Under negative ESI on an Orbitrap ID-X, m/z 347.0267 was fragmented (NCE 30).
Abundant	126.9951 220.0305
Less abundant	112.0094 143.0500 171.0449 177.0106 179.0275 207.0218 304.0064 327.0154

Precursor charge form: [M-H]-
Annotate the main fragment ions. 220.0305 C10H8N2O2S-, 171.0449 C11H7O2-, 126.9951 C6H4ClO-
What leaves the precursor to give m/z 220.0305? C6H4ClO
Deduce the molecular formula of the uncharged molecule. C16H13ClN2O3S
Annotated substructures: amide; benzene ring; furan; thiazole; aryl chloride
SMILES: c1(OCc2ccc(C(=O)Nc3ncc(C)s3)o2)ccccc1Cl
Name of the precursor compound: 5-[(2-chlorophenoxy)methyl]-N-(5-methyl-1,3-thiazol-2-yl)furan-2-carboxamide
